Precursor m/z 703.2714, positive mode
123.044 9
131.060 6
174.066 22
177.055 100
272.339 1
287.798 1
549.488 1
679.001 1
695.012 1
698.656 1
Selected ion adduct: [2M+H]+
Empirical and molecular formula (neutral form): C18H17N5O3
Best-matching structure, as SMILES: Cc1c(NC(=O)c2ccc3c(c2)OCCCO3)cccc1-n1cnnn1
Substance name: N-[2-methyl-3-(1H-1,2,3,4-tetrazol-1-yl)phenyl]-3,4-dihydro-2H-1,5-benzodioxepine-7-carboxamide
Which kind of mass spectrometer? Bruker timsTOF Pro 2
Energy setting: 60 eV
CCS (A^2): 270.5
